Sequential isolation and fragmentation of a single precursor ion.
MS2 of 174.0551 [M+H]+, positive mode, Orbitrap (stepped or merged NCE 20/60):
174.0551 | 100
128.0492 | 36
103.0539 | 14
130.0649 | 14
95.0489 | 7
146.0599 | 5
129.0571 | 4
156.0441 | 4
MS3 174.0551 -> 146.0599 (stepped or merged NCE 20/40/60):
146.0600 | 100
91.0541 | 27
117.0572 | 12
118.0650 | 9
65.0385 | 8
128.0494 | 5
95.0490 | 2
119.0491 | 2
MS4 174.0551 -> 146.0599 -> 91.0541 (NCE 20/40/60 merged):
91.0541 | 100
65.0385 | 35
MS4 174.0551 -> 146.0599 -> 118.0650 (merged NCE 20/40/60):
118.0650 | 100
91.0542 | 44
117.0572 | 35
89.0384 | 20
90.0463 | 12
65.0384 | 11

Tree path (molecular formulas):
C10H8NO2+ -(CO)-> C9H8NO+ -(C2HNO)-> C7H7+
C10H8NO2+ -(CO)-> C9H8NO+ -(CO)-> C8H8N+
{"formula": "C10H7NO2", "name": "Isoquinoline-8-carboxylic acid", "smiles": "O=C(O)c1cccc2ccncc12"}
